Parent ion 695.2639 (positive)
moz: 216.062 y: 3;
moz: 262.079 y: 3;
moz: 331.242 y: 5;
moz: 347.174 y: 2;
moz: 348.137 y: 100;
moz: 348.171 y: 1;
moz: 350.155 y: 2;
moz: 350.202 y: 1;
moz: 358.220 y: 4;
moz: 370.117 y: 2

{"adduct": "[2M+H]+", "formula": "C17H18FN3O4", "rdbe": "10", "instrument": "Bruker timsTOF Pro 2", "collision_energy": "20 eV", "ccs": "259.9"}
